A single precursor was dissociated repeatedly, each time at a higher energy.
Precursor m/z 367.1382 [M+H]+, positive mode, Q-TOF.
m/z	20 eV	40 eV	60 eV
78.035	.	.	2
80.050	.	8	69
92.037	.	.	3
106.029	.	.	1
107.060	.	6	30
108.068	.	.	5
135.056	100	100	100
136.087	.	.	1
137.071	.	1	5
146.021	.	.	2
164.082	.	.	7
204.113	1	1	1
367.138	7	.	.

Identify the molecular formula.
C17H17F3N4O2
Identify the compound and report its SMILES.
n1cc(C(F)(F)F)ccc1OC1CCN(C(=O)c2ccc(NC)nc2)C1
